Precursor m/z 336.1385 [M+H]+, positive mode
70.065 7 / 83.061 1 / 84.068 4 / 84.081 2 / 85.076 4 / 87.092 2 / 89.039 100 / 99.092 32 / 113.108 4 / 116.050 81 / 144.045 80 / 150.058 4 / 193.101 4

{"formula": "C16H21N3O3S", "rdbe": "8", "groups": "amide; sulfone; tertiary amine; benzene ring; indole; piperazine", "smiles": "CS(=O)(=O)CCN1CCN(C(=O)c2cc3ccccc3[nH]2)CC1", "instrument": "Bruker timsTOF Pro 2", "collision_energy": "60 eV", "ccs": "185.2"}
